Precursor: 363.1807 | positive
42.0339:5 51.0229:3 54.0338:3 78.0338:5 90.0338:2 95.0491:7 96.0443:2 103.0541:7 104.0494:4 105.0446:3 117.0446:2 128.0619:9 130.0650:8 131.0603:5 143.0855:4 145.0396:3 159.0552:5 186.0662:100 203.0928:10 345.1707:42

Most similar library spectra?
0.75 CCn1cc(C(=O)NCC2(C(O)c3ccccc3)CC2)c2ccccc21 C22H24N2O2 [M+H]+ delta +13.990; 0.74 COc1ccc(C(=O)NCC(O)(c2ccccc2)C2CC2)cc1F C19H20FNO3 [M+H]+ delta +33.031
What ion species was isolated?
[M+H]+
Possible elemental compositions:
C11H20F2N10O2 (-1.3 ppm), C21H22N4O2 (-2.4 ppm), C10H24F2N6O6 (+2.4 ppm), C18H31FO2S2 (-4.2 ppm), C12H29F2N4O2PS (+4.8 ppm); 34 CHNOPSFCl formulas within 5 ppm
Molecular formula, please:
C21H22N4O2
PRECURSOR_FORMULA:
C21H23N4O2+
Product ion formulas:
345.1707 C21H21N4O+; 203.0928 C10H11N4O+; 186.0662 C10H8N3O+
Neutral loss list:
H2O (water) to 345.1707
What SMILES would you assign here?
Cn1cc(C(=O)NCC2(C(O)c3ccccc3)CC2)c(-c2cccnc2)n1
Which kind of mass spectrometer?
Orbitrap ID-X, MSn scans merged into one pseudo-MS2
CE:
NCE 15/20/40/60 merged
